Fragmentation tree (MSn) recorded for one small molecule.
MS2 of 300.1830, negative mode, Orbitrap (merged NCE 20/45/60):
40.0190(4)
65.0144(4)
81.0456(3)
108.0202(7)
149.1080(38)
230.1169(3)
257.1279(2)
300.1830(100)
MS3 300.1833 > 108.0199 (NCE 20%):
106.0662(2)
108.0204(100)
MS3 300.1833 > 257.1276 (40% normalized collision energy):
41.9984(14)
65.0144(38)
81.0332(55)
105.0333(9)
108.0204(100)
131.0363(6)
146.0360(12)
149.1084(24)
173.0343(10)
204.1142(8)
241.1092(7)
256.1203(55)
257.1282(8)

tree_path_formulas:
C16H22N5O- -(C12H20N2)-> C4H2N3O-
C16H22N5O- -(C3H7)-> C13H15N5O-
Q: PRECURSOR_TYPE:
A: [M-H]-
Q: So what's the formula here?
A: C16H23N5O
Q: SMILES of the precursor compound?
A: CC(C)n1cc(NC(=O)c2cc(C3CCCCC3)[nH]n2)cn1
